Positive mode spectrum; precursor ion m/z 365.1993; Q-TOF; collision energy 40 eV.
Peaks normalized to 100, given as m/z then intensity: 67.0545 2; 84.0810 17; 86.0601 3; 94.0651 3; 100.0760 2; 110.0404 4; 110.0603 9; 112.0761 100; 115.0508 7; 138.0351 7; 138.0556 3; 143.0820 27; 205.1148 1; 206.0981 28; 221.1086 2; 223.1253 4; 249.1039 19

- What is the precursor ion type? [M+H]+
- Formula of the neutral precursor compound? C18H25FN4O3
- What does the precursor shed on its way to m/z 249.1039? C5H12N2O
- Translate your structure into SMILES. CCN(C)C(=O)CNC(=O)N1CCC(C(=O)Nc2ccc(F)cc2)CC1
